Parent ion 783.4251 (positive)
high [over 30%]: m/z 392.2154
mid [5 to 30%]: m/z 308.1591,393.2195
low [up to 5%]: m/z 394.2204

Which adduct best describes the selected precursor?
[2M+H]+
What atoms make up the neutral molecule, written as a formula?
C18H28F3N3O3
Product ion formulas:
392.2154 C18H29F3N3O3+
Unsaturation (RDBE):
5
Instrument:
Bruker timsTOF Pro 2
Which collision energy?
stepped 20/40/60 eV
CCS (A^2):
267.3
